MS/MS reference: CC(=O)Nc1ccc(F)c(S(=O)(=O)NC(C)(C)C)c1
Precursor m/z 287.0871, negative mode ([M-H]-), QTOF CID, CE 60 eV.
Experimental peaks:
 mass/charge    Abundance
    136.0205          100
    132.0449           77
     82.0300           57
     90.0355           39
    110.0411           31
    116.0136           28
    109.0341           19
     89.0271           12
     88.0195            9
     77.9653            8
    108.0251            7
    144.0682            7
